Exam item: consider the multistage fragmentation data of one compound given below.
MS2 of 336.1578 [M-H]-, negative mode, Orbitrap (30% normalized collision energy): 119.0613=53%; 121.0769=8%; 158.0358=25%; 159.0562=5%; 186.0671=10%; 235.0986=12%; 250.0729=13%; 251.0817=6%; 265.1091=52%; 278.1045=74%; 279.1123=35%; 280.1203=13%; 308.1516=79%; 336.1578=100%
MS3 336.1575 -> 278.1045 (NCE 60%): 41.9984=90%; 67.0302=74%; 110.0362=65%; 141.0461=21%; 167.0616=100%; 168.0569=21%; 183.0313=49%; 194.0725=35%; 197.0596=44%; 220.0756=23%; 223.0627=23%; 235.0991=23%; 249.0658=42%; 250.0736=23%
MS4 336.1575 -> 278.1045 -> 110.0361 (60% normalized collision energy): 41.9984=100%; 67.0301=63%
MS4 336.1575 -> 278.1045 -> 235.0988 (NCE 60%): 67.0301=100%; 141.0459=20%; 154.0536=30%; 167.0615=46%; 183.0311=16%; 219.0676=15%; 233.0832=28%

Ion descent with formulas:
C17H18N7O- -(C2H6N2)-> C15H12N5O- -(C11H8N2)-> C4H4N3O-
C17H18N7O- -(C2H6N2)-> C15H12N5O- -(CHNO)-> C14H11N4-
{"formula": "C17H19N7O", "smiles": "c1(-c2nnnn2CC)cccc(NC(=O)c2cnc3n2CCCC3)c1"}
